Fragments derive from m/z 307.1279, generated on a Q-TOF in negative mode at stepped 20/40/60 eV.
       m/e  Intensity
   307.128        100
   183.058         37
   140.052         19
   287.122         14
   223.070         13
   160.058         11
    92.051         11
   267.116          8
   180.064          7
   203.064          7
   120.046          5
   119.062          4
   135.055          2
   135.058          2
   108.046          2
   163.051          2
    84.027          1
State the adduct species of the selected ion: [M-H]-. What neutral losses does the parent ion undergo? FH (hydrogen fluoride) to 287.122. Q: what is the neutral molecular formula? C13H19F3N2O3. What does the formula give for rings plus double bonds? 4. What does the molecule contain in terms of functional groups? amide; lactam; alcohol; trifluoromethyl. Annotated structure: CC1(O)CC(NC(=O)C2CCCN(CC(F)(F)F)C2=O)C1. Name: 2-oxo-N-[(1r,3s)-3-hydroxy-3-methylcyclobutyl]-1-(2,2,2-trifluoroethyl)piperidine-3-carboxamide.
